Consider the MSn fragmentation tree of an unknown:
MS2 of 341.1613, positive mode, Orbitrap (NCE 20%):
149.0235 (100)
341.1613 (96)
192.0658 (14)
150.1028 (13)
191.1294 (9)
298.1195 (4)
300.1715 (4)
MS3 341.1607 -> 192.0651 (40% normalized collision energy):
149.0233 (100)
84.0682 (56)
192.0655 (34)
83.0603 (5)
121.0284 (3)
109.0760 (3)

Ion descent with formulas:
C18H21N4O3+ -(C8H11N3)-> C10H10NO3+
Question: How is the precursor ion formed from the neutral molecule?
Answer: [M+H]+
Question: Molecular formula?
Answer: C18H20N4O3
Question: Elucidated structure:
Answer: Cc1cnc(CN2CCN(C(=O)c3ccc4c(c3)OCO4)CC2)nc1
